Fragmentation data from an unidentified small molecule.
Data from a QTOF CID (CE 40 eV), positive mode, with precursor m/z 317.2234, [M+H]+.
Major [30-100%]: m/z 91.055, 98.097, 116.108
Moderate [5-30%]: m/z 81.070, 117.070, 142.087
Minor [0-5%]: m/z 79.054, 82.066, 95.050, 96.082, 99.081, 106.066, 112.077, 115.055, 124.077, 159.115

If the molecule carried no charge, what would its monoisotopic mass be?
316.2151
What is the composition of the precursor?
C19H29N2O2+
Main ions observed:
116.108 C6H14NO+, 98.097 C6H12N+, 91.055 C7H7+
Can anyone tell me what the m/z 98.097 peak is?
C6H12N+
Hallmark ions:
91.055 = benzyl/tropylium
Predicted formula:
C19H28N2O2
How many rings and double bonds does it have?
7
Which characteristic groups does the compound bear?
alcohol, urea, benzene ring, piperidine
2D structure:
O=C(NCC1(Cc2ccccc2)CCC1)N1CCC(CO)CC1
